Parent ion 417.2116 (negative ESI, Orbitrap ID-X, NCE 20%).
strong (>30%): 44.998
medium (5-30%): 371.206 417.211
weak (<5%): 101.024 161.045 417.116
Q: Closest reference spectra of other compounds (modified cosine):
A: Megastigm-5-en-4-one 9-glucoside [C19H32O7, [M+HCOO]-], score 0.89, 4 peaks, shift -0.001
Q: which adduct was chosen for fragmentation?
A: [M+HCOO]-
Q: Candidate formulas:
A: C14H34FN4O2PS (+2.6 ppm), C11H24F4N10 (+3.3 ppm), C19H32O7 (-3.8 ppm); 23 CHNOPSFCl formulas within 5 ppm
Q: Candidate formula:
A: C19H32O7
Q: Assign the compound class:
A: Fatty acyl glycosides
Q: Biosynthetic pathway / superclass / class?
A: Terpenoids; Apocarotenoids; Apocarotenoids(ε-)
Q: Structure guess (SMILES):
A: CC1=CC(=O)CC(C)(C)C1CCC(C)OC1OC(CO)C(O)C(O)C1O
Q: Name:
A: 3,5,5-Trimethyl-4-[3-(beta-D-glucopyranosyloxy)butyl]-2-cyclohexene-1-one
Q: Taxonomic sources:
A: Epimedium sagittatum, Epimedium grandiflorum
